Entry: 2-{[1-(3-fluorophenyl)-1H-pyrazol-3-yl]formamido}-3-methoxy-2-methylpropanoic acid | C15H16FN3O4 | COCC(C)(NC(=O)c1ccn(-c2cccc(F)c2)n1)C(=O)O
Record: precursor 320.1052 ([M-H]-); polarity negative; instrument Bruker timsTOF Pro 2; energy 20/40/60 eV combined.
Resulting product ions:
90.0355 ... 7%
109.0408 ... 6%
110.0420 ... 46%
134.0417 ... 14%
161.0527 ... 84%
244.0896 ... 100%
320.1067 ... 25%
